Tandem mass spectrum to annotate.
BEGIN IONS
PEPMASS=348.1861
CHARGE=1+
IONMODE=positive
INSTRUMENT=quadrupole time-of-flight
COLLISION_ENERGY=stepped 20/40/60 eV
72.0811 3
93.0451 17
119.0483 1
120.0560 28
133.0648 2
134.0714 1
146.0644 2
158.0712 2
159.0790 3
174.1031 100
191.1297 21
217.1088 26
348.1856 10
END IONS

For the [M+H]+ case the neutral comes to 348.1861 - 1.0073 = 347.1788 Da.
Elemental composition C17H25N5OS (+2.4 ppm, RDBE 8), picked from 34 formulas within 10 ppm.
Product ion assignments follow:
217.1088 C11H13N4O+, loss of C6H13NS
191.1297 C10H15N4+, loss of C7H11NOS
174.1031 C10H12N3+, loss of C7H14N2OS
120.0560 C6H6N3+, loss of C11H20N2OS
93.0451 C5H5N2+, loss of C12H21N3OS
Portions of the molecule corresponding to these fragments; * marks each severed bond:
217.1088 *C(=O)NC(c1nnc2ccccn12)C(C)C
191.1297 *NC(c1nnc2ccccn12)C(C)C
174.1031 *C(c1nnc2ccccn12)C(C)C
120.0560 *c1nnc2ccccn12
Note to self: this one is CSC1CCC(NC(=O)NC(c2nnc3ccccn23)C(C)C)C1, C17H25N5OS.
